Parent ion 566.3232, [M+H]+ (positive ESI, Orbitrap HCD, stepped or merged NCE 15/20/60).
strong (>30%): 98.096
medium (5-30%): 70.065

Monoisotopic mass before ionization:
565.3165
Possible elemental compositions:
C33H39N7O2 (-1.1 ppm), C24H44F5N3O6 (+1.6 ppm), C21H50F2N7O2PS2 (-2.5 ppm); 119 CHNOPSFCl formulas within 5 ppm
Provide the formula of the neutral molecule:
C33H39N7O2
Write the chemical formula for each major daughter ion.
98.096 C6H12N+, 70.065 C4H8N+
Which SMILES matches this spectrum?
C1CN(c2cccc3cccc(C)c23)Cc2nc(OCC3CCCN3C)nc(N3CCN(C(=O)C=C)C(CC#N)C3)c21
